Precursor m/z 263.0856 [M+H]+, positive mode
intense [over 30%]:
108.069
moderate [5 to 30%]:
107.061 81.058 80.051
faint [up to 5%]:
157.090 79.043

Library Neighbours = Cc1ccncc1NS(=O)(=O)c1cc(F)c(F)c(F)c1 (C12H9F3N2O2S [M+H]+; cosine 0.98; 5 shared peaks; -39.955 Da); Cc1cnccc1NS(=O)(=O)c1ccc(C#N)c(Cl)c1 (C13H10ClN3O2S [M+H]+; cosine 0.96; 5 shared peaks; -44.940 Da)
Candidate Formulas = C13H14N2O2S (+2.8 ppm), C7H17Cl2FN4O (+7.6 ppm), C8H14F4N2OS (+7.7 ppm), C15H15ClO2 (+8.6 ppm); 32 CHNOPSFCl formulas within 10 ppm
Formula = C13H14N2O2S
Fragments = 108.069 C6H8N2+; 107.061 C6H7N2+; 80.051 C5H6N+; 79.043 C5H5N+
Smiles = Cc1ccncc1NS(=O)(=O)c1ccccc1C
Name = 2-methyl-N-(4-methylpyridin-3-yl)benzene-1-sulfonamide
Instrument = Bruker timsTOF Pro 2
Collision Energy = 40 eV
Ccs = 159.2
